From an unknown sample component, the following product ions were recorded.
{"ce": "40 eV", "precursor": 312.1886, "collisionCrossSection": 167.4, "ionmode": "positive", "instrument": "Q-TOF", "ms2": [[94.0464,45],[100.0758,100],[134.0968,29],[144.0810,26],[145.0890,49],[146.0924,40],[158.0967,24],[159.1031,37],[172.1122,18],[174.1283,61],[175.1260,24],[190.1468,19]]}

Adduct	[M+H]+
Formula	C16H23F2N3O
Smiles	CCC1CN(C)c2ccccc2CN1C(=O)C(N)CC(F)F
Name	2-amino-1-(3-ethyl-1-methyl-2,3,4,5-tetrahydro-1H-1,4-benzodiazepin-4-yl)-4,4-difluorobutan-1-one
